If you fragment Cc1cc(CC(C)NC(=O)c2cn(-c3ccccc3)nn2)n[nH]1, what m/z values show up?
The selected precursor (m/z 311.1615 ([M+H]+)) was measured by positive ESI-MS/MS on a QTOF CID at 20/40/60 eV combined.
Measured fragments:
123.093 (I=100)
95.061 (I=32)
283.156 (I=15)
311.163 (I=7)
144.045 (I=4)
83.062 (I=3)
116.051 (I=3)
150.104 (I=2)
